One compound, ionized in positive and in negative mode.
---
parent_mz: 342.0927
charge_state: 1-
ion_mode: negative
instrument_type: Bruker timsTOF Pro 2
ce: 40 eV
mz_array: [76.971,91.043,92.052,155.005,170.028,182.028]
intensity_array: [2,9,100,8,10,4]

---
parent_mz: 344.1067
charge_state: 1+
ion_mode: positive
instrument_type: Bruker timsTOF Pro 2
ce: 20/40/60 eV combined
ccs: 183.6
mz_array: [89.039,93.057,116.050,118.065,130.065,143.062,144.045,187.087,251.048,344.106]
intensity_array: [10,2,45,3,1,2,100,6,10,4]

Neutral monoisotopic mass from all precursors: 343.1000 from 342.0927 as [M-H]-, 343.0994 from 344.1067 as [M+H]+.
Neutral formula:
C17H17N3O3S
Product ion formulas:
from the [M-H]- precursor, 182.028 C8H8NO2S-; 170.028 C7H8NO2S-; 155.005 C6H5NO2S-; 92.052 C6H6N-; 91.043 C6H5N-
2D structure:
O=C(NCCS(=O)(=O)Nc1ccccc1)c1cc2ccccn2c1
